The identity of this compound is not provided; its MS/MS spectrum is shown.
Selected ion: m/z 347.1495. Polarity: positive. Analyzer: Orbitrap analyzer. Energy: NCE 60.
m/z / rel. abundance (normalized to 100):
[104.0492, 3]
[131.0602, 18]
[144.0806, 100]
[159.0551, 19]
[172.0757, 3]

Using [M+H]+, the arithmetic 347.1495 - 1.0073 gives 346.1422 Da for M.
The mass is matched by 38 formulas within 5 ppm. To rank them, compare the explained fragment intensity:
C15H18F4N4O +1.6 ppm, 100%
C20H18N4O2 -2.2 ppm, 100%
C13H15FN10O +2.3 ppm, 100%
C11H20FN8O2P -2.5 ppm, 100%
C10H16F2N10O2 -1.0 ppm, 98%
Equal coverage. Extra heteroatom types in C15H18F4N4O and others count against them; C20H18N4O2 stands (-2.2 ppm, RDBE 14).
Given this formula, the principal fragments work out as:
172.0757 C11H10NO+, loss of C9H9N3O
159.0551 C9H7N2O+, loss of C11H12N2O
144.0806 C10H10N+, loss of C10H9N3O2
131.0602 C8H7N2+, loss of C12H12N2O2
Structure: Cn1cc(CC(=O)NCc2nccnc2-c2ccco2)c2ccccc21 (C20H18N4O2).
A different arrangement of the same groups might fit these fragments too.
